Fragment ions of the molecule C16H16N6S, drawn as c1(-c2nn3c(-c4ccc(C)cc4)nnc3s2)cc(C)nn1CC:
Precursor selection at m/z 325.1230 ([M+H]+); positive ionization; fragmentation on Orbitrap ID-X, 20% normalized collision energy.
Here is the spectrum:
149.0821|0.13  192.0589|0.15  218.0748|0.13  297.0918|0.07 [C14H13N6S+]  325.1230|1.00 [C16H17N6S+]
